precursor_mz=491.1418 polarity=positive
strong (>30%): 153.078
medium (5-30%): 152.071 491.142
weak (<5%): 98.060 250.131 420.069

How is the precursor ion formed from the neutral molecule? [M+H]+
Possible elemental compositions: C22H26N4O5S2 (+0.1 ppm), C16H31ClF3O9P (-0.2 ppm), C18H29ClF2N2O7S (-1.4 ppm); 223 CHNOPSFCl formulas within 5 ppm
Determine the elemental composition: C22H26N4O5S2
Identify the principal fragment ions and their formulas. 153.078 C8H11NO2+; 152.071 C8H10NO2+; 98.060 C5H8NO+
Propose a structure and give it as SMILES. COc1ccc(NS(=O)(=O)c2cc(-c3nc(C)c(C(=O)N4CCCC4)s3)n(C)c2)c(OC)c1
Instrument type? Orbitrap ID-X
Energy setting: NCE 20
